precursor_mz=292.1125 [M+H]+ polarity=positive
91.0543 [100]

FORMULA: C14H17N3O2S
PRECURSOR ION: C14H18N3O2S+
FRAGMENTS: 91.0543 C7H7+
DIAGNOSTIC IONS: 91.0543 = benzyl/tropylium
SMILES: O=c1[nH]nc(SCc2ccccc2)n1CC1CCCO1
INSTRUMENT: Bruker timsTOF Pro 2
COLLISION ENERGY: 60 eV
